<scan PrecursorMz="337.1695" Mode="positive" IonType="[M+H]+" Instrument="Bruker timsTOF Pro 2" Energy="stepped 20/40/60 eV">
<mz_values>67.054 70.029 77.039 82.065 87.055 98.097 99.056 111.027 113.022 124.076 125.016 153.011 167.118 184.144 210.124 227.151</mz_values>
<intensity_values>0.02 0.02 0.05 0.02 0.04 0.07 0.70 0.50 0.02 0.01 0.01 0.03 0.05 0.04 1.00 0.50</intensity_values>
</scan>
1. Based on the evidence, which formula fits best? C16H24N4O2S
2. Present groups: urea, piperidine, thiophene
3. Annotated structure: CC(NC(=O)N1CCC(CN2CCNC2=O)CC1)c1ccsc1
